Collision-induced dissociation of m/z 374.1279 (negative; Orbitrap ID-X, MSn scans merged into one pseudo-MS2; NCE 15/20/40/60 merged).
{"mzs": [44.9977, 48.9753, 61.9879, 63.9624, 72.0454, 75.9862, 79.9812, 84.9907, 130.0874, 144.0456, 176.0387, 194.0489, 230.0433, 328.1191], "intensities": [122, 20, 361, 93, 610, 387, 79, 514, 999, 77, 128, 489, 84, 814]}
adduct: [M+HCOO]-
candidate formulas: C15H23NO5S (0.0 ppm), C10H24ClN5O3S (+2.6 ppm), C10H18F3N5O4 (-4.2 ppm); 22 CHNOPSFCl formulas within 5 ppm
formula: C15H23NO5S
smiles: C1CC(O)(CNS(=O)(=O)CCc2ccc(OC)cc2)CCO1
